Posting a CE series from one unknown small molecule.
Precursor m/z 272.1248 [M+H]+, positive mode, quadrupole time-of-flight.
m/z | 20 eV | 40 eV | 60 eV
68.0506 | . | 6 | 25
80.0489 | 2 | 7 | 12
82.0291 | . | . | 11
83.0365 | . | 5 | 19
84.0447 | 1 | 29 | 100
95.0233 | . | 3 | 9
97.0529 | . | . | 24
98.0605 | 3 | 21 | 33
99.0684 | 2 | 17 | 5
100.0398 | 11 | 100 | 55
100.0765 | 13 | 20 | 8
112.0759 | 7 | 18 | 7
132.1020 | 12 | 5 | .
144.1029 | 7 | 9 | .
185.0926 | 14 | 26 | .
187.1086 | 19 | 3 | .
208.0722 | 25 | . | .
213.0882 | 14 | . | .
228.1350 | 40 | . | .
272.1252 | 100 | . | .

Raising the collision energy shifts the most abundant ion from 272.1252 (C11H18N3O5+) to 84.0447 (C4H6NO+).
- Which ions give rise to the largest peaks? 228.1350 C10H18N3O3+, 213.0882 C9H13N2O4+, 208.0722 C9H10N3O3+, 132.1020 C6H14NO2+, 112.0759 C6H10NO+, 100.0765 C5H10NO+, 100.0398 C4H6NO2+, 99.0684 C5H9NO+
- Proposed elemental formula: C11H17N3O5
- Suggested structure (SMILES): COC1CN(C(=O)Cn2nc(C)oc2=O)CC1OC
